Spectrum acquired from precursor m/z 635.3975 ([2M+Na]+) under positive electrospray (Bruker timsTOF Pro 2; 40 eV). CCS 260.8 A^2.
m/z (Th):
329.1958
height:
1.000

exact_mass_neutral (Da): 306.2056
MS2 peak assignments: 329.1958 C16H26N4NaO2+
Best-fit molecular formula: C16H26N4O2
Number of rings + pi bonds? 6
Substructures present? urea; pyrrolidine; pyrazole
Proper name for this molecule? N-[1-(3-methylbutyl)-1H-pyrazol-3-yl]-2-oxa-7-azaspiro[4.4]nonane-7-carboxamide
Resolved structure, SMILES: CC(C)CCn1ccc(NC(=O)N2CCC3(CCOC3)C2)n1
